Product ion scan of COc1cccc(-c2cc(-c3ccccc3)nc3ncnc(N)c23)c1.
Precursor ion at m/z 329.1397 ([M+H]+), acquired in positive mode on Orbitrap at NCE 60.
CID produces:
m, 5-30%: [270.079]
s, above 30% of base peak: [242.084 259.110 269.095 285.104 302.129 312.113 [C20H14N3O+] 313.109 [C19H13N4O+]]
